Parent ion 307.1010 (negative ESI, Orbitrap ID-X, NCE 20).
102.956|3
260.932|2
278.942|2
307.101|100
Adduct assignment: [M-H]-
Top-ranked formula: C14H14F2N4O2
Give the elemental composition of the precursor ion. C14H13F2N4O2-
